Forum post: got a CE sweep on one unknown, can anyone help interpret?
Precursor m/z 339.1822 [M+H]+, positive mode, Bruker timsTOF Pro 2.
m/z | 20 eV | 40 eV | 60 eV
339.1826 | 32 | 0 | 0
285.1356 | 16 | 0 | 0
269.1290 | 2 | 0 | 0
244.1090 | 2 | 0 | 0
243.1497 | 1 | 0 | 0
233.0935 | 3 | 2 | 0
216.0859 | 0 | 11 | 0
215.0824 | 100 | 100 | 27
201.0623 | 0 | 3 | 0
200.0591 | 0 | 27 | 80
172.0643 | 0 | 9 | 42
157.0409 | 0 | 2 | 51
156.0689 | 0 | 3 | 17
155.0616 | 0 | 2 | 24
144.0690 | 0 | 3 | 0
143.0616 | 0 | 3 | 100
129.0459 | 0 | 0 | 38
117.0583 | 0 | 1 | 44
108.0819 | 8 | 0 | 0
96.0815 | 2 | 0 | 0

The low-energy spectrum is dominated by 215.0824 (C12H11N2O2+), the high-energy spectrum by 143.0616 (C9H7N2+).
{"fragments": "285.1356 C15H17N4O2+, 215.0824 C12H11N2O2+, 200.0591 C11H8N2O2+, 172.0643 C10H8N2O+, 157.0409 C9H5N2O+, 156.0689 C10H8N2+, 155.0616 C10H7N2+, 143.0616 C9H7N2+", "formula": "C19H22N4O2", "smiles": "COc1ccc(C)cc1-n1ccc(C(=O)N(CCC#N)CC2CC2)n1"}
